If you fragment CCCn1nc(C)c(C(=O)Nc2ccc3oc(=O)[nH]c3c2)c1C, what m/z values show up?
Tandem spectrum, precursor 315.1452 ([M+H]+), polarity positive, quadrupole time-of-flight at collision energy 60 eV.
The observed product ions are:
**major, above 30% of base peak** 97.077 [C5H9N2+]	123.056 [C6H7N2O+]	149.035 [C7H5N2O2+]
**moderate, 5-30%** 95.061 [C5H7N2+]	106.030 [C6H4NO+]	121.041 [C6H5N2O+]	122.024
**minor, below 5%** 78.034 [C5H4N+]	80.014	82.030	94.029	108.045 [C6H6NO+]
